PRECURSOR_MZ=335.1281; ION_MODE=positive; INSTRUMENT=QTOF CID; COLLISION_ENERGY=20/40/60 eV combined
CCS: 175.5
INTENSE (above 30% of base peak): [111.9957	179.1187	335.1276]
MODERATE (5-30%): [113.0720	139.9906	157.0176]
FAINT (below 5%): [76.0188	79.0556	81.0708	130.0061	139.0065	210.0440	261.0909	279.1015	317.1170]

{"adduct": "[M+H]+", "formula": "C16H19ClN4O2", "precursor_ion": "C16H20ClN4O2+", "smiles": "CCc1nnc(CC2CCC(NC(=O)c3ncccc3Cl)C2)o1"}
